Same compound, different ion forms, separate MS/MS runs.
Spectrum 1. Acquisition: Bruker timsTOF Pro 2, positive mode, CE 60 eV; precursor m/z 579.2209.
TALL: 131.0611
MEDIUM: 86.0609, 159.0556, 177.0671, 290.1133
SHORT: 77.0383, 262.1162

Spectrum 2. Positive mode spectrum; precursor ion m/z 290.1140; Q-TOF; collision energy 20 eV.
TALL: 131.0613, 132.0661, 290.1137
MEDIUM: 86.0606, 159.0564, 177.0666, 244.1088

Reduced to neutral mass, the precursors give 289.1068 from 579.2209 as [2M+H]+, 289.1067 from 290.1140 as [M+H]+.
Question: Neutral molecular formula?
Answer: C14H15N3O4
Question: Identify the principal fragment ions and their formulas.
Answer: from the [M+H]+ precursor, 244.1088 C13H14N3O2+, 159.0564 C9H7N2O+, 132.0661 C5H10NO3+, 131.0613 C8H7N2+, 86.0606 C4H8NO+
Question: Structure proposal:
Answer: O=C(O)C1CN(C(=O)Cc2n[nH]c3ccccc23)CCO1
Question: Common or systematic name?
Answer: 4-[2-(1H-indazol-3-yl)acetyl]morpholine-2-carboxylic acid
